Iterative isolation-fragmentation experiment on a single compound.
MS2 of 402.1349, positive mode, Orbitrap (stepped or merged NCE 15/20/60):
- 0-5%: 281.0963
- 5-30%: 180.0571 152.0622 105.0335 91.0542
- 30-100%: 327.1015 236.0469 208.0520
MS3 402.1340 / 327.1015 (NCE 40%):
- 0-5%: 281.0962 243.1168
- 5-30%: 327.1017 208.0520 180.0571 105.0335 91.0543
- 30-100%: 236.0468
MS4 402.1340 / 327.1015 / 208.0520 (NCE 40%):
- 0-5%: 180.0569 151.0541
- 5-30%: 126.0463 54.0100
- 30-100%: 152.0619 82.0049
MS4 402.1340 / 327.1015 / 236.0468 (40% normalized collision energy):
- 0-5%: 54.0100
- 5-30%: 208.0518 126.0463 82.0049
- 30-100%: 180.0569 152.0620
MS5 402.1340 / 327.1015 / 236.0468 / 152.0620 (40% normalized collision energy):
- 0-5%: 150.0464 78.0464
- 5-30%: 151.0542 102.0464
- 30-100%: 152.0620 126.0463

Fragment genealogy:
C24H20NO5+, minus C2H5NO2 gives C22H15O3+, minus C8H7O gives C14H8O2+
C24H20NO5+, minus C2H5NO2 gives C22H15O3+, minus C7H7 gives C15H8O3+
{"adduct": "[M+H]+", "formula": "C24H19NO5", "smiles": "O=C(O)CNC(=O)c1c(-c2ccccc2)oc2ccc(OCc3ccccc3)cc12"}
